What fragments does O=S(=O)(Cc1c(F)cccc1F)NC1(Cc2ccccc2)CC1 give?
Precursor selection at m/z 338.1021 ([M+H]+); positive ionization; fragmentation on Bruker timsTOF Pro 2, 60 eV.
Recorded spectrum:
mass = { 109.045, 81.059, 127.036 };
RelativeIntensity = { 100, 61, 11 };
ion = ["C7H6F+", "", "C7H5F2+"]
